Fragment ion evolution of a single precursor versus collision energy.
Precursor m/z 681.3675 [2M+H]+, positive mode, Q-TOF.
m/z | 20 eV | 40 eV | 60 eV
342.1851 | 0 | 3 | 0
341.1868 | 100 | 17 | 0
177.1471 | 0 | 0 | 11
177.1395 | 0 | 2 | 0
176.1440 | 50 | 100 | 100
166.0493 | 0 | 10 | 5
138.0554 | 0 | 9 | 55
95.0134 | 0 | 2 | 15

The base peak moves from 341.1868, C20H25N2O3+, at the lowest energy to 176.1440, C12H18N+, at the highest.
formula: C20H24N2O3
smiles: c12ccccc1N(C(=O)C(C)NC(=O)c1ccoc1)CC2C(C)(C)C
name: N-[1-(3-tert-butyl-2,3-dihydro-1H-indol-1-yl)-1-oxopropan-2-yl]furan-3-carboxamide
